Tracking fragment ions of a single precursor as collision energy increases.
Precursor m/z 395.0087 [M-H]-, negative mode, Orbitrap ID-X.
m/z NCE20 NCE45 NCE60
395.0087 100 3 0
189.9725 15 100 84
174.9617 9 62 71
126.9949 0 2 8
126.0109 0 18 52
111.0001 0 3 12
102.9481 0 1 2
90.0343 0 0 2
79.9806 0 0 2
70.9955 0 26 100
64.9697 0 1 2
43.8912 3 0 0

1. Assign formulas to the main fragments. 189.9725 C6H5ClNO2S-
2. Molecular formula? C17H14ClFN2O2S2
3. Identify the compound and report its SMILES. O=S(=O)(NCCc1csc(-c2ccc(F)cc2)n1)c1cccc(Cl)c1
